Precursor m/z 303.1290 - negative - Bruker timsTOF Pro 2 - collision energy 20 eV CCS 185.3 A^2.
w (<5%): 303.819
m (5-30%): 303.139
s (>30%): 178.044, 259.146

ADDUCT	[M-H]-
CANDIDATE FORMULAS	C16H26Cl2O (+0.7 ppm), C15H20N4OS (+1.6 ppm), C14H25ClN2OS (-4.4 ppm), C9H20ClF3N6 (-9.0 ppm); 31 CHNOPSFCl formulas within 10 ppm
FORMULA	C15H20N4OS
FRAGMENTS	178.044 C8H8N3S-
SMILES	Cc1nc(N)c2c(C)c(C(=O)NCCCC3CC3)sc2n1
